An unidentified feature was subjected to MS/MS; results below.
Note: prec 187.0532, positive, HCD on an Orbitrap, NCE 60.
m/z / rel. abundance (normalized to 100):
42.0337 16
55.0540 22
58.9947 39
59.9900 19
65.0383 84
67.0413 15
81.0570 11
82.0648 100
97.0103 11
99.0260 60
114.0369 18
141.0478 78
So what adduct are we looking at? [M+H]+. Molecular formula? C7H10N2O2S. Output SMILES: CC(C)c1sc(N)nc1C(=O)O.
